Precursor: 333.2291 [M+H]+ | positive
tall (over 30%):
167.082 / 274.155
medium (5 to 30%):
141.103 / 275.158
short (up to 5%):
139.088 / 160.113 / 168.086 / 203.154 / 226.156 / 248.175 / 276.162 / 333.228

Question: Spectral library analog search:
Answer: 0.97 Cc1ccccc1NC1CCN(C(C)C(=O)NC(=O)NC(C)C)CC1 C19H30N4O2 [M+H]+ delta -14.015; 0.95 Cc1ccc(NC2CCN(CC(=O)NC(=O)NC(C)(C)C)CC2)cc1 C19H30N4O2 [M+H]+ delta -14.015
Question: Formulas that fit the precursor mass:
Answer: C18H28N4O2 (+1.8 ppm), C13H29ClN8 (+4.4 ppm), C15H29F5N2 (-9.8 ppm); 16 CHNOPSFCl formulas within 10 ppm
Question: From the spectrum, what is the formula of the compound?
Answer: C18H28N4O2
Question: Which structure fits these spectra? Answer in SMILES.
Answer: CCCNC(=O)NC(=O)CN1CCC(Nc2ccc(C)cc2)CC1
Question: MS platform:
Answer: Bruker timsTOF Pro 2
Question: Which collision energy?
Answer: 20 eV
Question: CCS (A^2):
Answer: 192.1
